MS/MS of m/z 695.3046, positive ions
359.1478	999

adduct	[2M+Na]+
neutral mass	336.1586
formula	C19H20N4O2
fragments	359.1478 C19H20N4NaO2+
instrument	Bruker timsTOF Pro 2
collision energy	40 eV
ccs	266.5
